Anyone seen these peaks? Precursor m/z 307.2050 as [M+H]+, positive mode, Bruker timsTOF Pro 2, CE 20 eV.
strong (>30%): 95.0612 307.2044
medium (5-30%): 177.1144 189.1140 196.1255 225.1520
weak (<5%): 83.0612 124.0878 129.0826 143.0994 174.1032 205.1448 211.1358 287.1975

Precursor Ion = C15H24FN6+
Fragments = 225.1520 C11H18FN4+, 211.1358 C10H16FN4+, 205.1448 C11H17N4+, 196.1255 C10H15FN3+, 189.1140 C10H13N4+, 177.1144 C9H13N4+, 95.0612 C5H7N2+
Formula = C15H23FN6
Rdbe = 7
Groups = secondary amine; tertiary amine; pyrrolidine; imidazole
Smiles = Cn1cncc1CNCC1CC(F)CN1Cc1nccn1C
